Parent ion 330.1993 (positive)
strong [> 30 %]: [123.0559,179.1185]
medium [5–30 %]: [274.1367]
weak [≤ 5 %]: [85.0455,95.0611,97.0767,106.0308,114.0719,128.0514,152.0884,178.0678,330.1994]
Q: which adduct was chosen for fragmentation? [M+H]+
So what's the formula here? C16H25F2N3O2
What's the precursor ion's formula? C16H26F2N3O2+
Major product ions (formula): 274.1367 C12H18F2N3O2+, 152.0884 C6H12F2NO+, 114.0719 C6H9FN+
Which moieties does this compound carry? amide, alcohol, piperidine, pyrazole
Assigned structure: CCc1c(C(=O)N2CCC(F)(F)C(CO)C2)cnn1CC(C)C
MS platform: Bruker timsTOF Pro 2
Collision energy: 40 eV
Collision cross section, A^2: 177.6
